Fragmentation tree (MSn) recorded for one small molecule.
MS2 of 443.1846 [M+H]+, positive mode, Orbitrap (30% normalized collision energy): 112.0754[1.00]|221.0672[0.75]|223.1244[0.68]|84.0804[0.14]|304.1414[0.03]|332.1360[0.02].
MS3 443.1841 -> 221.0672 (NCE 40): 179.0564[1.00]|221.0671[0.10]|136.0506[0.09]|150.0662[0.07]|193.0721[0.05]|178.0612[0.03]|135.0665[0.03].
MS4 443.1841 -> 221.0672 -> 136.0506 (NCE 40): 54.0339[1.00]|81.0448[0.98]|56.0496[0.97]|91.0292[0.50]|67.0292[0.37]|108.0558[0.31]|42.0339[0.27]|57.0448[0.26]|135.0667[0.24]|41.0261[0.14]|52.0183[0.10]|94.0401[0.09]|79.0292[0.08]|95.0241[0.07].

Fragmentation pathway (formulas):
C21H24FN6O4+ -(C12H15FN2O)-> C9H9N4O3+
FORMULA	C21H23FN6O4
SMILES	Cn1c(=O)[nH]c(=O)c2[nH]c(CCC(=O)N3CCC(C(=O)Nc4cccc(F)c4)CC3)nc21
